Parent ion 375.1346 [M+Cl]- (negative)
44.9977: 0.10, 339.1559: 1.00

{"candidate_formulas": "C19H23F3O2 (+0.5 ppm), C12H23F3N6S (-1.5 ppm), C9H21F5N6O2 (+1.7 ppm), C14H21FN6O3 (-2.1 ppm); 24 CHNOPSFCl formulas within 5 ppm", "formula": "C19H23F3O2", "groups": "phenol, benzene ring, trifluoromethyl, long alkyl chain", "name": "(E/Z)-E64FC26", "smiles": "CCCCCCCCC=C1C=C(C(F)(F)F)c2cc(O)c(O)cc21", "instrument": "Orbitrap ID-X", "collision_energy": "20% (normalized)"}
